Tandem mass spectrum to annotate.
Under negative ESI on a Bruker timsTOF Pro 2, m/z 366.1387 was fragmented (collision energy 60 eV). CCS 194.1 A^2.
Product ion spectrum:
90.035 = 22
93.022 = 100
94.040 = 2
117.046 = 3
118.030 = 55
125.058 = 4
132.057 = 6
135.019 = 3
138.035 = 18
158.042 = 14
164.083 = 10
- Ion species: [M-H]-
- Monoisotopic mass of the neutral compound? 367.1456
- Assign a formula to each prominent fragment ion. 164.083 C8H10N3O-; 158.042 C7H6F2NO-; 135.019 C6H3N2O2-; 132.057 C7H6N3-; 118.030 C7H4NO-; 90.035 C6H4N-
- Ion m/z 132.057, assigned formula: C7H6N3-
- Neutral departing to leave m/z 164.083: C8H8F2N2O2
- Determine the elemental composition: C16H19F2N5O3
- Inferred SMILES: COCc1nc2n(n1)CC(NC(=O)c1ccnc(OCC(F)F)c1)CC2
